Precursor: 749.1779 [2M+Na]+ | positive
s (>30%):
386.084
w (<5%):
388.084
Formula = C18H18FNO4S
Instrument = Bruker timsTOF Pro 2
Collision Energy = 20 eV
Ccs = 243.8
